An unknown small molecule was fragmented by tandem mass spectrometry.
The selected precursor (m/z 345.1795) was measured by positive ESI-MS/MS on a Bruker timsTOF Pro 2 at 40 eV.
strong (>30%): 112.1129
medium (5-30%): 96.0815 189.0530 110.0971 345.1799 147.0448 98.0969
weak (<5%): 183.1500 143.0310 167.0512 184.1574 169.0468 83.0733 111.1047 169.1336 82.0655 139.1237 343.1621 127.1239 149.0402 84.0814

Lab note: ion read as [M+H]+, so M = 345.1795 - 1.0073 = 344.1722 Da.
49 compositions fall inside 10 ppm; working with C17H23F3N2O2 (+3.1 ppm; RDBE 6).
Taking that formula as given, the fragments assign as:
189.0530 C9H8F3O+, loss of C8H16N2O
183.1500 C10H19N2O+, loss of C7H5F3O
147.0448 C9H7O2+, loss of C8H17F3N2
112.1129 C7H14N+, loss of C10H10F3NO2
110.0971 C7H12N+, loss of C10H12F3NO2
98.0969 C6H12N+, loss of C11H12F3NO2
96.0815 C6H10N+, loss of C11H14F3NO2
Annotated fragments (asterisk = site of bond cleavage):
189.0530 *C(C)Oc1ccccc1C(F)(F)F
183.1500 *C(C)C(=O)NCC1CCN(C)CC1
147.0448 *C(=O)C(C)Oc1ccccc1*
112.1129 *CC1CCN(C)CC1
Answer: N-[(1-methylpiperidin-4-yl)methyl]-2-[2-(trifluoromethyl)phenoxy]propanamide; C17H23F3N2O2; CC(Oc1ccccc1C(F)(F)F)C(=O)NCC1CCN(C)CC1
